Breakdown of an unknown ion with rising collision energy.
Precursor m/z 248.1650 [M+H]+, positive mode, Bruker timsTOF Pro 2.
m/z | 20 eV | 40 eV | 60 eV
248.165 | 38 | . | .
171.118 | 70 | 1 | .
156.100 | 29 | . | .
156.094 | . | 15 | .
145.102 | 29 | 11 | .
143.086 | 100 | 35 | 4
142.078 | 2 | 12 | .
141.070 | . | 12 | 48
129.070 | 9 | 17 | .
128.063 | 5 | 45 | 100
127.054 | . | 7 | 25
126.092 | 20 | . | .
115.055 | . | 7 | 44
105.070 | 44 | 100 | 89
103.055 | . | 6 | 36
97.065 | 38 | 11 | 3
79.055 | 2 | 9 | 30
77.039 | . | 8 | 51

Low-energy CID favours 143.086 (C11H11+), whereas high-energy CID favours 128.063 (C10H8+).
1. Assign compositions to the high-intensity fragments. 171.118 C13H15+; 156.094 C12H12+; 145.102 C11H13+; 143.086 C11H11+; 142.078 C11H10+; 141.070 C11H9+; 129.070 C10H9+; 128.063 C10H8+
2. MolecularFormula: C15H21NO2
3. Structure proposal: CC(=O)NCC1(c2ccccc2C)CCOCC1
